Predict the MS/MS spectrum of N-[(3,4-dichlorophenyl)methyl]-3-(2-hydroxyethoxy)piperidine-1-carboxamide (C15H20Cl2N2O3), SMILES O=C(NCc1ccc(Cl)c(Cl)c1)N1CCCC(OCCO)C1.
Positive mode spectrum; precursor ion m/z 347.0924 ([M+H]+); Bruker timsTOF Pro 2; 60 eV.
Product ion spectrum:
tall: 84.082; 158.977
medium: 123.000
short: 67.055; 82.029; 82.066; 124.007; 128.071; 132.961
Ion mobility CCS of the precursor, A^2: 176.1
